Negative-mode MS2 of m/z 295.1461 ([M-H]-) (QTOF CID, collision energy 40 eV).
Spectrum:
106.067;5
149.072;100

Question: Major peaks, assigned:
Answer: 149.072 C8H9N2O-, 106.067 C7H8N-
Question: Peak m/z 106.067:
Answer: C7H8N-
Question: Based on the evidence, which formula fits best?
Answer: C18H20N2O2
Question: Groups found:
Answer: amide, benzene ring
Question: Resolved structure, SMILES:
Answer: Cc1ccc(NC(=O)CCCc2ccccc2)cc1C(N)=O
